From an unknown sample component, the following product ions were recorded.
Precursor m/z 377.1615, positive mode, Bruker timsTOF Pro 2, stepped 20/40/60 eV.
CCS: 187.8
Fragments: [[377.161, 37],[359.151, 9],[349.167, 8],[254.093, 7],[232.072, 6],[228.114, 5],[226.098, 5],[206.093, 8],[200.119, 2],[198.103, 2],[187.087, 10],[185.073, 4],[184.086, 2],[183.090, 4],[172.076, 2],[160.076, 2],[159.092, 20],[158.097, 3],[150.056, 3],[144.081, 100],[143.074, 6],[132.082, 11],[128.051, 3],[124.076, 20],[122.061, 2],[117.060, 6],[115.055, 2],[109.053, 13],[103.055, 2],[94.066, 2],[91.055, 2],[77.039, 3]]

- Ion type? [M+H]+
- Assigned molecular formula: C21H20N4O3
- Annotated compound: N-(2-methoxyphenyl)-2-{5-[(1-methyl-1H-indol-3-yl)methyl]-1,2,4-oxadiazol-3-yl}acetamide
- Top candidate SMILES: COc1ccccc1NC(=O)Cc1noc(Cc2cn(C)c3ccccc23)n1
